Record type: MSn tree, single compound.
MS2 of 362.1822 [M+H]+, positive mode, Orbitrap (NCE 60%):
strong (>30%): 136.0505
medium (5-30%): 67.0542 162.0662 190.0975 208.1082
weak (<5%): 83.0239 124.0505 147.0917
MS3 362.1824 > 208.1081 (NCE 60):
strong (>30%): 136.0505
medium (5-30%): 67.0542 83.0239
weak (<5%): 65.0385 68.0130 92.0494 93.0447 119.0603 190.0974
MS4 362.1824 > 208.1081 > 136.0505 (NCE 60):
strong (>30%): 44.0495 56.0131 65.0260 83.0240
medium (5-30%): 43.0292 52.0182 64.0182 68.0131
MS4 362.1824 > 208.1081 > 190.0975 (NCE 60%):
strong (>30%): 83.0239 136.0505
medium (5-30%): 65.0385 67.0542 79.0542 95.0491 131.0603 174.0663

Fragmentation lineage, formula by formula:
C17H24N5O4+ -(C7H10N2O2)-> C10H14N3O2+ -(C4H8O)-> C6H6N3O+
C17H24N5O4+ -(C7H10N2O2)-> C10H14N3O2+ -(H2O)-> C10H12N3O+
FORMULA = C17H23N5O4
SMILES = CC(C)c1cc(NC(=O)C(=O)Nc2cc(C3CCCOC3)nn2C)no1
